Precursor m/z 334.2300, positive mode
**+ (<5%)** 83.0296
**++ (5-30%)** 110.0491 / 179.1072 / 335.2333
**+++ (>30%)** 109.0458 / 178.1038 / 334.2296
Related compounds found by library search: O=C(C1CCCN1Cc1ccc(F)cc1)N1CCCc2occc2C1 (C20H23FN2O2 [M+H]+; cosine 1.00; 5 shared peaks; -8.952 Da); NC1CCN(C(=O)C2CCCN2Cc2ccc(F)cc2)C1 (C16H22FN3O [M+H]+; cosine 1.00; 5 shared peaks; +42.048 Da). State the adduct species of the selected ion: [M+H]+. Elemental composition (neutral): C19H28FN3O. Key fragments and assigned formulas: 178.1038 C11H13FN+, 109.0458 C7H6F+. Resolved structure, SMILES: CNCC1CCCN(C(=O)C2CCCN2Cc2ccc(F)cc2)C1. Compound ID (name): [(1-{1-[(4-fluorophenyl)methyl]pyrrolidine-2-carbonyl}piperidin-3-yl)methyl](methyl)amine. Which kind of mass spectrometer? Bruker timsTOF Pro 2. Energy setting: 20/40/60 eV combined. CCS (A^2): 178.7.
